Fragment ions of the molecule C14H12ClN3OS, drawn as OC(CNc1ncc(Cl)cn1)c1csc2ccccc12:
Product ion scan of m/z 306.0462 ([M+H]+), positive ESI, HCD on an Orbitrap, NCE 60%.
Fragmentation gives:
115.054		100
130.017		25 <C4H5ClN3+>
131.001		64
134.018		12 <C8H6S+>
140.001		15 <C5H3ClN3+>
147.026		44 <C9H7S+>
149.042		22 <C9H9S+>
159.026		58 <C10H7S+>
160.034		10 <C10H8S+>
175.045		10 <C10H9NS+>
184.022		17
202.032		23
224.041		88
225.048		9
231.999		9
254.048		30
255.056		18
259.010		30
271.010		10 <C14H8ClN2S+>
